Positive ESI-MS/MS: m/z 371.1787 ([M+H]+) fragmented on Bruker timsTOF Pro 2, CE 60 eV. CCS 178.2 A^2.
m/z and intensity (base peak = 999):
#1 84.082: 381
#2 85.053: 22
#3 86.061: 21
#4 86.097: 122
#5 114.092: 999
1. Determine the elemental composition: C18H24F2N2O4
2. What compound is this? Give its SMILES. CCN1CCOCC1C(=O)N1CCOC(c2cccc(OC(F)F)c2)C1
